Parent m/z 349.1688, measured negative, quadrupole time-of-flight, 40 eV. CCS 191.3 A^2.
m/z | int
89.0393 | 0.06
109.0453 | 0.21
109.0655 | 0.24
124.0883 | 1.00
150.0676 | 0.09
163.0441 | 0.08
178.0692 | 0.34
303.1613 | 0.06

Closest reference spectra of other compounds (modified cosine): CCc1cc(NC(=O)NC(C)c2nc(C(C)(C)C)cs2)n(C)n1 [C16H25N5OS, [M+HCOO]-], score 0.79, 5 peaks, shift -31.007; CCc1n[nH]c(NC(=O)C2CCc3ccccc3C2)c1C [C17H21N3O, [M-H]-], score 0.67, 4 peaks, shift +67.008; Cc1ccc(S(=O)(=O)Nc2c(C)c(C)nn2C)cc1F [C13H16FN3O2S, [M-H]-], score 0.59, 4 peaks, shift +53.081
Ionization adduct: [M+HCOO]-
Candidate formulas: C13H22F2N4O2 (-1.6 ppm), C16H21FN4O (+2.2 ppm), C14H26FN2O2P (-3.3 ppm), C10H23F3N4O3 (-5.4 ppm); 17 CHNOPSFCl formulas within 10 ppm
What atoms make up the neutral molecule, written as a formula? C16H21FN4O
Product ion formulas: 178.0692 C10H9FNO-; 124.0883 C6H10N3-; 109.0453 C7H6F-
Key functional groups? urea, benzene ring, pyrazole, aryl fluoride
Any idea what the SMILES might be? CCc1nn(C)cc1NC(=O)NC(C)c1ccc(C)c(F)c1
